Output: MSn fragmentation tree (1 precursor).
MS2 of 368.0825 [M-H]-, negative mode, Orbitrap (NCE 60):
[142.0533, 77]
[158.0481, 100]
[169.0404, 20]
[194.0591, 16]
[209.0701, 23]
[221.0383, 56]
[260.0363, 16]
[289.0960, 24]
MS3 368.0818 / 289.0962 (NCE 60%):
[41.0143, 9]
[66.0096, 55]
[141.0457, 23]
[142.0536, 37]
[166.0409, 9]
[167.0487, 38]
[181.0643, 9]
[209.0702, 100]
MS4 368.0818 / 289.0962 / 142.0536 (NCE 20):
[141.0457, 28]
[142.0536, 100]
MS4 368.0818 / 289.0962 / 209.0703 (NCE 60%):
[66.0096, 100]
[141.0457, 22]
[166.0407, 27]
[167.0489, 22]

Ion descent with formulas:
C17H14N5O3S-, minus CH3O2S gives C16H11N5O-, minus C5H4O gives C11H7N5-
Identify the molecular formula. C17H15N5O3S. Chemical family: Organoheterocyclic compounds > Triazolopyrimidines. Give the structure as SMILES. CS(=O)(=O)c1ccc(-c2cnc(NCc3ccco3)n3cnnc23)cc1.
